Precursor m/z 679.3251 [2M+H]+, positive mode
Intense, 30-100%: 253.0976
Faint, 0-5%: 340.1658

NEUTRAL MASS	339.1583
FORMULA	C19H21N3O3
FRAGMENTS	340.1658 C19H22N3O3+; 253.0976 C15H13N2O2+
SMILES	N(C(=O)c1cnccc1C)c1cc(C(=O)N2CCOCC2)ccc1C
NAME	4-methyl-N-[2-methyl-5-(morpholine-4-carbonyl)phenyl]pyridine-3-carboxamide
INSTRUMENT	Bruker timsTOF Pro 2
COLLISION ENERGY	60 eV
CCS	261.5
